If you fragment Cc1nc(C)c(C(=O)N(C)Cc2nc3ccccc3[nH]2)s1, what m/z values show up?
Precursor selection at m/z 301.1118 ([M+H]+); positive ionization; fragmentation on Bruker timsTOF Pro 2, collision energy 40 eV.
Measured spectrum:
intense (above 30% of base peak) at m/z 112.022 [C5H6NS+]	131.061 [C8H7N2+]	140.017 [C6H6NOS+].
moderate (5-30%) at m/z 70.995.
faint (below 5%) at m/z 104.050	171.059 [C7H11N2OS+].
Collision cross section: 173.6
